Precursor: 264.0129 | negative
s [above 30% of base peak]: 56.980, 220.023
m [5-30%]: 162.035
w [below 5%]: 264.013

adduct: [M-H]-
formula: C12H8FNO3S
fragments: 220.023 C11H7FNOS-
smiles: O=C(O)c1cnc(C=Cc2ccc(O)c(F)c2)s1
instrument: Orbitrap ID-X
collision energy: NCE 20%
